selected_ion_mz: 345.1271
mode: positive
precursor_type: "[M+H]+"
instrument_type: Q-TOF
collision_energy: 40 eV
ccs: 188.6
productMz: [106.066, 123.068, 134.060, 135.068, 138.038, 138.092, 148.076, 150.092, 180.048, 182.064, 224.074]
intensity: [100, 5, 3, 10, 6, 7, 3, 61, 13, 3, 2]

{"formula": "C18H20N2O3S", "smiles": "COc1ccc(C)cc1NC(=O)CSCC(=O)Nc1ccccc1"}
